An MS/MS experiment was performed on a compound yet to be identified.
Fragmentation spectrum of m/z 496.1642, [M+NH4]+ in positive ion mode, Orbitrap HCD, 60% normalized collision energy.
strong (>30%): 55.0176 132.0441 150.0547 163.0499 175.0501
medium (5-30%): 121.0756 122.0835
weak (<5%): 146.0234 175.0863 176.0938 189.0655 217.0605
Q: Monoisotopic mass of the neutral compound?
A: 478.1311
Q: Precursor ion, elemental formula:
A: C24H26N5O5S+
Q: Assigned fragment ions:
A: 175.0501 C9H7N2O2+; 163.0499 C8H7N2O2+; 132.0441 C8H6NO+; 122.0835 C7H10N2+; 55.0176 C3H3O+
Q: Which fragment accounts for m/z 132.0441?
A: C8H6NO+
Q: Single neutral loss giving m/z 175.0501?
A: C15H19N3O3S
Q: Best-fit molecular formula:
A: C24H22N4O5S
Q: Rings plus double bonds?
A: 16
Q: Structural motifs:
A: amide, aniline nitrogen, sulfonamide, benzene ring, pyrimidine
Q: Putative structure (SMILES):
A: c1(NS(=O)(=O)c2ccccc2)cc(NC(=O)CCn2c(=O)[nH]c(=O)c3ccccc32)ccc1C
